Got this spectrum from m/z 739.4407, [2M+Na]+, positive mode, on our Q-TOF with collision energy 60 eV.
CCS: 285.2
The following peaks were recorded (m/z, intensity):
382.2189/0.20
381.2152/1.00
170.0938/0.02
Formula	C21H30N2O3
Fragments	381.2152 C21H30N2NaO3+
Name	2,5-dicyclopropyl-N-[(1R,3R)-3-ethoxy-7-oxaspiro[3.5]nonan-1-yl]-1H-pyrrole-3-carboxamide
Smiles	CCOC1CC(NC(=O)c2cc(C3CC3)[nH]c2C2CC2)C12CCOCC2
